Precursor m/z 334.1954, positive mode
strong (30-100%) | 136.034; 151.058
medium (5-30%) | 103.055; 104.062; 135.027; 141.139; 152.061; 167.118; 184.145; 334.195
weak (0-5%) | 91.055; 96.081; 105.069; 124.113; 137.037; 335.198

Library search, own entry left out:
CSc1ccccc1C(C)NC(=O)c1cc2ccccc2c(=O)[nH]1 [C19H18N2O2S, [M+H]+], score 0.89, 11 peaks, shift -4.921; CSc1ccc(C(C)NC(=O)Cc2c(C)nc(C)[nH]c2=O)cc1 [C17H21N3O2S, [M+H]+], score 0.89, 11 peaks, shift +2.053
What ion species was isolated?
[M+H]+
Exact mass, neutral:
333.1875
Molecular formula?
C18H27N3OS
Peak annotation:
184.145 C9H18N3O+; 167.118 C9H15N2O+; 151.058 C9H11S+; 141.139 C8H17N2+; 136.034 C8H8S+; 135.027 C8H7S+; 104.062 C8H8+; 103.055 C8H7+
Structure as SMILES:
CSc1ccc(C(C)NC(=O)N2CCC3CCN(C)CC32)cc1
Which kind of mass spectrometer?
Bruker timsTOF Pro 2
CE:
stepped 20/40/60 eV
CCS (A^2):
186.4
